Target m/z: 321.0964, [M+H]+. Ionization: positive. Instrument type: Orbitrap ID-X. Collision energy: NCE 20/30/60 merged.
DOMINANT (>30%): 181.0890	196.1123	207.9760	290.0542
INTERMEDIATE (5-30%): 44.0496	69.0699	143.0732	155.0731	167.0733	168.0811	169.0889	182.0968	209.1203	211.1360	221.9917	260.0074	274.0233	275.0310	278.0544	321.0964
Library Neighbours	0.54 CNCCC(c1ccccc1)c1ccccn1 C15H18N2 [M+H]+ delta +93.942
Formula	C16H21BrN2
Fragments	290.0542 C15H17BrN+, 196.1123 C14H14N+, 181.0890 C13H11N+
Class	Organoheterocyclic compounds > Indoles and derivatives > Tryptamines and derivatives
Smiles	C=CC(C)(C)c1[nH]c2cc(Br)ccc2c1CCNC
Name	desformylflustrabromine
Main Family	Flustridae
